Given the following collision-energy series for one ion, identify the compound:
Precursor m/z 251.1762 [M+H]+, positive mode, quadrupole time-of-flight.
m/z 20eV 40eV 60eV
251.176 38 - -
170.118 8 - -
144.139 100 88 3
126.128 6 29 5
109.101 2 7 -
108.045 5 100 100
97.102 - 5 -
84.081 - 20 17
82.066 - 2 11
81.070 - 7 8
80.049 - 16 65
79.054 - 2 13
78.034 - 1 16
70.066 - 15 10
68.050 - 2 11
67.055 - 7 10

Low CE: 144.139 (C8H18NO+) most intense. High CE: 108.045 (C6H6NO+) most intense.
Key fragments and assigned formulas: 144.139 C8H18NO+; 126.128 C8H16N+; 108.045 C6H6NO+; 84.081 C5H10N+; 82.066 C5H8N+; 80.049 C5H6N+; 79.054 C6H7+; 78.034 C5H4N+
Top-ranked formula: C14H22N2O2
What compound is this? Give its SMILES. Cc1cc[nH]c1C(=O)N1CCC(CO)(C(C)C)C1
